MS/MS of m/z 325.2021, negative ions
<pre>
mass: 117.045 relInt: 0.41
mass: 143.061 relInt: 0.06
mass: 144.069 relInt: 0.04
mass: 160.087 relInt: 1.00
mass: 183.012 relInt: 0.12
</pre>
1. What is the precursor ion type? [M-H]-
2. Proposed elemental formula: C19H26N4O
3. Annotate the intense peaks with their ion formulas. 160.087 C9H10N3-; 144.069 C9H8N2-; 143.061 C9H7N2-; 117.045 C7H5N2-
4. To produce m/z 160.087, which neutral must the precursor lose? C10H15NO
5. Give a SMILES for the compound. CC(NC(=O)NC1CCC2CCCC2C1)c1nc2ccccc2[nH]1
6. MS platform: Orbitrap ID-X
7. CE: 60% (normalized)
